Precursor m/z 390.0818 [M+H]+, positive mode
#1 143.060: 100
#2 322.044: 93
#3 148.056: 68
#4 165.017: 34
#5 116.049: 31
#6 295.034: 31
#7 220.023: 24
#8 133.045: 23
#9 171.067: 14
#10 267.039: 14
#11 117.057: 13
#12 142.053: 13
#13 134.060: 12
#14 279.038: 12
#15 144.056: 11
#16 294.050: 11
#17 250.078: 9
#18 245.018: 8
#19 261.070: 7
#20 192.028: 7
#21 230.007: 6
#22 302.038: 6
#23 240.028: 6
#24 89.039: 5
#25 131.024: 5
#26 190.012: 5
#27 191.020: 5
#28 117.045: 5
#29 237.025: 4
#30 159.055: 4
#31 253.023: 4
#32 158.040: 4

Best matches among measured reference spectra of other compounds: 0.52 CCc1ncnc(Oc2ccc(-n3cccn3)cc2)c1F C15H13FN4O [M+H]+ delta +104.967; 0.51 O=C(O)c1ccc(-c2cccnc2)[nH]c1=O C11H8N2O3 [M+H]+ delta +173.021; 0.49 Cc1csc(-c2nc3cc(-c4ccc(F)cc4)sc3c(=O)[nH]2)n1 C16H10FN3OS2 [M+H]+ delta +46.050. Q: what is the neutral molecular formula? C20H12FN5OS. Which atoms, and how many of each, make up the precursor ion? C20H13FN5OS+. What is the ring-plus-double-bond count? 17. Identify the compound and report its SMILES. O=c1[nH]c(-c2ccnc(-n3cccn3)c2)nc2cc(-c3ccc(F)cc3)sc12. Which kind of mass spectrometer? Orbitrap ID-X. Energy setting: NCE 60%.
